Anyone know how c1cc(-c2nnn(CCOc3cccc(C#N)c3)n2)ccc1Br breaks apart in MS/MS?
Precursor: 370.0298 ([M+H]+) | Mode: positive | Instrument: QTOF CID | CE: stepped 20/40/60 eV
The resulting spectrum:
91.054 [54] [C7H7+]
102.034 [54] [C7H4N+]
116.050 [40] [C8H6N+]
118.065 [59] [C8H8N+]
146.061 [100] [C9H8NO+]
224.978 [34] [C7H6BrN4+]
370.030 [95] [C16H13BrN5O+]
CCS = 174.4
